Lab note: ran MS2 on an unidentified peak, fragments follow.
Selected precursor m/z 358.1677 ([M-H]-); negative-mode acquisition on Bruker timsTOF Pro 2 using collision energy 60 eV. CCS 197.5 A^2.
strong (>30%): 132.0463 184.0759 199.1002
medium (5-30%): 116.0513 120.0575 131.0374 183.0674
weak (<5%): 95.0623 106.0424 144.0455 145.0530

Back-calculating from [M-H]-, 358.1677 + 1.0073 yields a neutral mass of 359.1750 Da.
Formula: C21H21N5O, +1.0 ppm, RDBE 14 (one of 52 candidates at 10 ppm).
Explaining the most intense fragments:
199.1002 C11H11N4-, loss of C10H9NO
183.0674 C10H7N4-, loss of C11H13NO
132.0463 C8H6NO-, loss of C13H14N4
120.0575 C6H6N3-, loss of C15H14N2O
116.0513 C8H6N-, loss of C13H14N4O
Conclusion: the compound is CCc1cc(NCCN2C(=O)Cc3ccccc32)nc(-c2ccncc2)n1, formula C21H21N5O.
